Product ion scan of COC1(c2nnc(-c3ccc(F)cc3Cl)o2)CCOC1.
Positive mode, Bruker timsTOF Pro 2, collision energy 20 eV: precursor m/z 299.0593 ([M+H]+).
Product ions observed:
strong (>30%): 101.060 299.060 196.992
medium (5-30%): 267.033 199.008 239.039
